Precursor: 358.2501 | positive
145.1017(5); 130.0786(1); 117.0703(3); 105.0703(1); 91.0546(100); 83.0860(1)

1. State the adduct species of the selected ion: [M+H]+
2. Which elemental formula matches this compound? C21H31N3O2
3. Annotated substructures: amide; urea; benzene ring
4. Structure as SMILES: O=C(CCNC(=O)NC1CCCCC1)NCC1(c2ccccc2)CCC1
5. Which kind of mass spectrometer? Bruker timsTOF Pro 2
6. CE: 60 eV
7. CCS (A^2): 197.6
